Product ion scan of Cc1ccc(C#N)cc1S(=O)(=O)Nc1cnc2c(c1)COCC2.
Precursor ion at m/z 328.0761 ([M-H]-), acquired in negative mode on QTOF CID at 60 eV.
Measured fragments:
134.0067 100 C7H4NS-
162.0018 57 C8H4NOS-
119.0609 31 C7H7N2-
149.0718 18 C8H9N2O-
116.0503 13 C8H6N-
117.0455 11 C7H5N2-
131.0376 8 C8H5NO-
167.0612 8
141.0457 7
191.0609 7
218.0717 6
118.0293 6 C7H4NO-
132.0448 6 C8H6NO-
114.0343 5
132.9994 5 C7H3NS-
150.0015 5 C7H4NOS-
Ion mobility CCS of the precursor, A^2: 174.0
